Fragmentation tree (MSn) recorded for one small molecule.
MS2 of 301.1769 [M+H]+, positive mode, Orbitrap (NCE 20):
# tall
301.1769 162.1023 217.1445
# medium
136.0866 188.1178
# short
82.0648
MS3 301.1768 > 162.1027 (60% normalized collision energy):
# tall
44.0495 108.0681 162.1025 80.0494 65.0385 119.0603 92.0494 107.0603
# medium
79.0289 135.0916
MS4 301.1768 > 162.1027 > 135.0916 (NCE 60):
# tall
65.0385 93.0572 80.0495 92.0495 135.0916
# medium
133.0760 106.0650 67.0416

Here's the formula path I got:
C15H21N6O+ -(C6H9N3O)-> C9H12N3+ -(CHN)-> C8H11N2+
{"formula": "C15H20N6O", "smiles": "C1CC1c1ccc(N2CCN(Cc3noc(C)n3)CC2)nn1"}
